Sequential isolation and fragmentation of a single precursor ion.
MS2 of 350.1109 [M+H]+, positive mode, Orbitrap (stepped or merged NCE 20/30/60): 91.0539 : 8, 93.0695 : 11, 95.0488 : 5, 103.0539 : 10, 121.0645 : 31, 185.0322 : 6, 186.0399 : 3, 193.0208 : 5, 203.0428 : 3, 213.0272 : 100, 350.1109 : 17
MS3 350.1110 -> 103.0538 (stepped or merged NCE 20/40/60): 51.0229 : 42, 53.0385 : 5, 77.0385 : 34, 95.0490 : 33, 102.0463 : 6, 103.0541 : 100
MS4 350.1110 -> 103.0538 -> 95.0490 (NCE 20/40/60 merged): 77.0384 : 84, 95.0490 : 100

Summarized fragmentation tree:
C17H15F3N3O2+ -(C9H8F3N3O2)-> C8H7+
1. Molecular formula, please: C17H14F3N3O2
2. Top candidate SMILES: c12ccc(C(=O)NCCc3ccc(O)cc3)cc1[nH]c(C(F)(F)F)n2
